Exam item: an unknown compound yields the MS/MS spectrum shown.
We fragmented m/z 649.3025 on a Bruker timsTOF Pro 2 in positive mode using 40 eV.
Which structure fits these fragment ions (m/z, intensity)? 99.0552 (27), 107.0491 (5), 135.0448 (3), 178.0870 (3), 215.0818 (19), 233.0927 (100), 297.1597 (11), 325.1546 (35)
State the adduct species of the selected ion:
[2M+H]+
Which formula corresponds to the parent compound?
C19H20N2O3
Structure, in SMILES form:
Cc1ccccc1C1C(=O)NCCN1C(=O)Cc1cccc(O)c1
Molecule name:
4-[2-(3-hydroxyphenyl)acetyl]-3-(2-methylphenyl)piperazin-2-one
